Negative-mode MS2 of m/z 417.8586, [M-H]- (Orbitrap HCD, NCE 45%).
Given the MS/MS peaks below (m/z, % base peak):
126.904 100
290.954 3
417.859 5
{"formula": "C12H7I2N", "fragments": "290.954 C12H6IN-; 126.904 I-", "neutral_losses": "I (an iodine radical) to 290.954", "groups": "benzene ring, indole", "smiles": "Ic1ccc2[nH]c3ccc(I)cc3c2c1", "name": "3,6-Diiodo-9H-carbazole", "reported_from": "Kyrtuthrix maculans"}
